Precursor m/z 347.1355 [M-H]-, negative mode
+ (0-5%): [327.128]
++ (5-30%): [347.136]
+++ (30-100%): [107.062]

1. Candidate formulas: C17H21FN4OS (+2.2 ppm), C20H20N4S (+5.5 ppm), C11H21ClF4N6 (-7.1 ppm), C17H18F2N4O2 (+8.6 ppm); 69 CHNOPSFCl formulas within 10 ppm
2. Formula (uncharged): C17H21FN4OS
3. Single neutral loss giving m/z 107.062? C11H13FN2OS
4. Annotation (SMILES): n1ccc(NC(=O)NCC2CC(F)CN2Cc2cccs2)c(C)c1
5. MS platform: Bruker timsTOF Pro 2
6. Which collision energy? 20 eV
7. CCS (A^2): 185.1
